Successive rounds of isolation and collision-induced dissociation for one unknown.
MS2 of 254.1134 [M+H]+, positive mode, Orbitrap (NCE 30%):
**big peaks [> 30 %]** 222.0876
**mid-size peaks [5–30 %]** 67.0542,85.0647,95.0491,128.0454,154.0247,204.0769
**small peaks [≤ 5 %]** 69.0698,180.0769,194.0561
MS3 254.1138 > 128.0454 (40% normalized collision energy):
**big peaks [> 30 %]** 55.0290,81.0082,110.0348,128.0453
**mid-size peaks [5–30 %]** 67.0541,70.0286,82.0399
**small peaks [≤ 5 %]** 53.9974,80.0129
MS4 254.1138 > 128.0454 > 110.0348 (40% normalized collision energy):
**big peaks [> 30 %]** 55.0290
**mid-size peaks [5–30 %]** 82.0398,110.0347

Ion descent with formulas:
C11H16N3O4+ -(C7H10O2)-> C4H6N3O2+ -(H2O)-> C4H4N3O+
FORMULA: C11H15N3O4
SMILES: C1CCC1(CC(=O)Nc1cc(C(=O)O)[nH]n1)OC
